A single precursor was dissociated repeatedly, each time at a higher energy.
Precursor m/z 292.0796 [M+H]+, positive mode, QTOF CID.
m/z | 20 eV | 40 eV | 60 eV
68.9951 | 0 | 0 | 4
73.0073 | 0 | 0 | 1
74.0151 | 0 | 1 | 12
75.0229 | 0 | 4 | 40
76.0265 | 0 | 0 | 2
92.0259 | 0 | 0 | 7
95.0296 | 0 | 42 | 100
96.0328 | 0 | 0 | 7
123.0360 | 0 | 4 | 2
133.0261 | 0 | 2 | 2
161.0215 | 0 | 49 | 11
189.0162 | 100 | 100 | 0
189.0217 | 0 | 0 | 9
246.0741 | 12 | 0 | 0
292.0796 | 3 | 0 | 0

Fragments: 246.0741 C11H11F3NO2+; 189.0162 C8H4F3O2+; 161.0215 C7H4F3O+; 75.0229 C6H3+; 74.0151 C6H2+
Formula: C12H12F3NO4
Smiles: CC(C(=O)O)N(C)C(=O)c1cccc(OC(F)(F)F)c1
